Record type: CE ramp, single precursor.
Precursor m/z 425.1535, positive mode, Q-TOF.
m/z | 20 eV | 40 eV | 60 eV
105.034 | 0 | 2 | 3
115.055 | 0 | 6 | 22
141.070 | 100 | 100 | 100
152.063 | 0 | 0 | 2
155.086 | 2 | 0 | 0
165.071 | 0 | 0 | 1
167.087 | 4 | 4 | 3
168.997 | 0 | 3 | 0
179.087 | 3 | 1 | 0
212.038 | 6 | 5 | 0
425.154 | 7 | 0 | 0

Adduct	[M+H]+
Fragments	141.070 C11H9+
Formula	C23H24N2O4S
Smiles	CCNS(=O)(=O)c1cccc(C(=O)N2CC(OCc3cccc4ccccc34)C2)c1
